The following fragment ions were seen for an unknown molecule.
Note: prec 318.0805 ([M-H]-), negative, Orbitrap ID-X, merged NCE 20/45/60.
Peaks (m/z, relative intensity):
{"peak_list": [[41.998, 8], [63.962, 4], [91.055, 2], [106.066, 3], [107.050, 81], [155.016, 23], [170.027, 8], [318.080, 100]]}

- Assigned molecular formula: C16H17NO4S
- Proposed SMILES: c1ccc(C)c(OCC(=O)NS(=O)(=O)c2ccc(C)cc2)c1
- Library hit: 4-methyl-N-[(2-methylphenoxy)acetyl]benzenesulfonamide
